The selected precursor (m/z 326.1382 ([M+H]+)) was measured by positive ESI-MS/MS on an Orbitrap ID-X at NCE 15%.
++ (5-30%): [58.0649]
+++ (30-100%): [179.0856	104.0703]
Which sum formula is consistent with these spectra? C19H19NO4. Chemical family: Fluorenes. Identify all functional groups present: carboxylic acid; carbamate; benzene ring. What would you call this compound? Fmoc-N-Me-Ala-OH. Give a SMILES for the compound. CC(C(=O)O)N(C)C(=O)OCC1c2ccccc2-c2ccccc21.
